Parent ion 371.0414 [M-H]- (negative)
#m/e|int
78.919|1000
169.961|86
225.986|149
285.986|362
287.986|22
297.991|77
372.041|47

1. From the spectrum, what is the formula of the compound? C18H17BrN2O2
2. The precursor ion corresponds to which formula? C18H16BrN2O2-
3. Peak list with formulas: 285.986 C14H9BrNO-; 225.986 C9H9BrNO-; 78.919 Br-
4. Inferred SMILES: CCC(=O)N1CC(=O)Nc2ccc(Br)cc2C1c1ccccc1
5. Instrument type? Bruker timsTOF Pro 2
6. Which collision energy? 40 eV
7. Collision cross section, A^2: 179.7
